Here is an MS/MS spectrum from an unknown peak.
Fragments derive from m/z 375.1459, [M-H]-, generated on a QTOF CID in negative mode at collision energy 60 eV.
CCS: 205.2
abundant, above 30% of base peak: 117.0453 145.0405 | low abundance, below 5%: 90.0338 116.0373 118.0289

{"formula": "C21H20N4O3", "smiles": "CC(NC(=O)c1n[nH]c2ccccc2c1=O)c1cccc(N2CCCC2=O)c1"}
